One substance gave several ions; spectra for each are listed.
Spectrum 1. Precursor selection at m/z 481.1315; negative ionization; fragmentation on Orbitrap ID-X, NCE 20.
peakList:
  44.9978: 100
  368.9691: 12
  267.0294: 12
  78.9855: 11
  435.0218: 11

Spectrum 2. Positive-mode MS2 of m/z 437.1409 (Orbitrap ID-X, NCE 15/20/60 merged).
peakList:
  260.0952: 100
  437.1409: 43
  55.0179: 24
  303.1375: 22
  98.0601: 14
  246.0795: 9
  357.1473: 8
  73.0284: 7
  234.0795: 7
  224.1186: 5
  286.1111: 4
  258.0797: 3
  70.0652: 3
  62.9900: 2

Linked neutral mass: 436.1333 from 481.1315 as [M+HCOO]-; 436.1336 from 437.1409 as [M+H]+
Q: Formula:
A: C20H25ClN4O3S
Q: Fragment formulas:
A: from the [M+HCOO]- precursor, 78.9855 CH3O2S-
Q: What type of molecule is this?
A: Piperazines
Q: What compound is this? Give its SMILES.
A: Cc1cnc(-c2cc(N3CCN(C(=O)CCS(C)(=O)=O)CC3)ncc2Cl)c(C)c1
